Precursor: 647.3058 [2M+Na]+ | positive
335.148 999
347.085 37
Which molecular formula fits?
C17H20N4O2
Instrument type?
Bruker timsTOF Pro 2
Which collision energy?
40 eV
CCS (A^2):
245.7
